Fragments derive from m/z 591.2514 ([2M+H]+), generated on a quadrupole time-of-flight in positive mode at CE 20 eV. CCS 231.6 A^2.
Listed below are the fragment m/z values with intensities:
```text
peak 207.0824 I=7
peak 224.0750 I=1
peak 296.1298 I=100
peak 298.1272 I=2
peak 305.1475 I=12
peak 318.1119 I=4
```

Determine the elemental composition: C15H18FNO4.
